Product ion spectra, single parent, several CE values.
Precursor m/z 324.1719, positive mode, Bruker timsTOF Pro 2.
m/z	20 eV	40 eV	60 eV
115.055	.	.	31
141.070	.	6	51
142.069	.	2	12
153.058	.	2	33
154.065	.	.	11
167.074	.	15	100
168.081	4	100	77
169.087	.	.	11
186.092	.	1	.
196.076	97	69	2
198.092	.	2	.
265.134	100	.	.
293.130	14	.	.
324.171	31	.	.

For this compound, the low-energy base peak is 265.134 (C17H17N2O+) and the high-energy base peak is 167.074 (C12H9N+).
Adduct: [M+H]+
Fragments: 293.130 C18H17N2O2+; 265.134 C17H17N2O+; 196.076 C13H10NO+; 168.081 C12H10N+; 167.074 C12H9N+; 153.058 C11H7N+
Formula: C19H21N3O2
Smiles: CNC(=O)C1CCCN1C(=O)c1cncc(-c2ccc(C)cc2)c1
